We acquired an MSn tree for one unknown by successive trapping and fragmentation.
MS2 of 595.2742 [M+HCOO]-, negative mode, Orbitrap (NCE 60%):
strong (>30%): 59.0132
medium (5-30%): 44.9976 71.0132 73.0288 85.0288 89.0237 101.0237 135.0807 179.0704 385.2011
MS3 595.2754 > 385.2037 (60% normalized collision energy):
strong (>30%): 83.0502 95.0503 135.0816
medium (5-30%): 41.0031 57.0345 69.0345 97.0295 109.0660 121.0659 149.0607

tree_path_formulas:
C30H43O12- -(C7H14O7)-> C23H29O5-
{"formula": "C29H42O10", "np_class": "Terpenoids / Steroids / Cardenolides", "smiles": "CC1OC(OC2CCC3(C=O)C4CCC5(C)C(C6=CC(=O)OC6)CCC5(O)C4CCC3(O)C2)C(O)C(O)C1O", "name": "Convallatoxin"}
